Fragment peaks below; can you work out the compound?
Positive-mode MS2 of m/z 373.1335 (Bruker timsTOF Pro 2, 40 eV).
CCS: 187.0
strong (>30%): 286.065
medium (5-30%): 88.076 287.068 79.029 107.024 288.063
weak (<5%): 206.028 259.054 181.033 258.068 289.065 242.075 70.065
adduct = [M+H]+
formula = C18H20N4O3S
smiles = O=C(Nc1sc2c(c1C(=O)N1CCOCC1)CCCC2)c1cnccn1
